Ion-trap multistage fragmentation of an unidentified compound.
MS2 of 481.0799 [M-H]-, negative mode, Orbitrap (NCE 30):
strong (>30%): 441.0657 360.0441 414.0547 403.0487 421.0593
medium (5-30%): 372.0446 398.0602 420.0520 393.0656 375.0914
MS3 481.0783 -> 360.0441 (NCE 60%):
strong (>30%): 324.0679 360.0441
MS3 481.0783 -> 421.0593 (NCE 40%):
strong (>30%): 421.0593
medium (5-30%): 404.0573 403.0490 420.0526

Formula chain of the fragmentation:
C23H13ClF3N6O- -(F3H3)-> C23H10ClN6O-
formula: C23H14ClF3N6O
smiles: [O-][n+]1cccc(-c2nc3c(Cl)cccc3cc2C(Nc2ncnc3cccnc23)C(F)(F)F)c1
name: Seletalisib
